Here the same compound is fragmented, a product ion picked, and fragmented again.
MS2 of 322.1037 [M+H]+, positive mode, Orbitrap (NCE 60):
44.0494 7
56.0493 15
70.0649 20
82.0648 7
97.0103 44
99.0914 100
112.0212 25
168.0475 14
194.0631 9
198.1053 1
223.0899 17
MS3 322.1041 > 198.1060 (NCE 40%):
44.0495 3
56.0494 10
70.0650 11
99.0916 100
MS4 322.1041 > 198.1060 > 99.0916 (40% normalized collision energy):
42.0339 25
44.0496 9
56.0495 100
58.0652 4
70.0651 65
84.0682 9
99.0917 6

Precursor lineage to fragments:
C15H20N3OS2+ -(C6H4OS)-> C9H16N3S+ -(C4H5NS)-> C5H11N2+
State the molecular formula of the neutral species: C15H19N3OS2
Proposed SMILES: Cc1csc(CN2CCN(C(=O)Cc3cccs3)CC2)n1
